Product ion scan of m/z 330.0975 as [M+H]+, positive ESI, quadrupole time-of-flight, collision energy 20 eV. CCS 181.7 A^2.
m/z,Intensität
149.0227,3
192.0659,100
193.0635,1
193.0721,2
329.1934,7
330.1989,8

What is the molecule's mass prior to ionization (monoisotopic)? 329.0899
Formula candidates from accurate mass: C9H17ClFN5O5 (0.0 ppm), C17H15NO6 (+0.9 ppm), C12H18F3NO4S (-1.9 ppm); 66 CHNOPSFCl formulas within 10 ppm
So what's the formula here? C17H15NO6
Exercise: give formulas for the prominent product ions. 192.0659 C10H10NO3+
Proposed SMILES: O=C(O)c1ccc(C(=O)NCCOc2ccc3c(c2)OCO3)cc1
